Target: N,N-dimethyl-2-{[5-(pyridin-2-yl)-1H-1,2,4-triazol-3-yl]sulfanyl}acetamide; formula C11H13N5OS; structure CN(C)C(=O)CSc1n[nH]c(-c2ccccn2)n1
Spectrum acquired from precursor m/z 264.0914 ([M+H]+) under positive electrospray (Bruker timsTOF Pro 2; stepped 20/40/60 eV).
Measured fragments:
high (above 30% of base peak): 78.034 [C5H4N+] 105.046 191.039 [C8H7N4S+] 219.034 [C9H7N4OS+] | mid (5-30%): 90.038 [C3H8NS+] 92.050 132.057 221.030 264.091 [C11H14N5OS+] | low (below 5%): 122.007 147.068 [C7H7N4+] 163.034
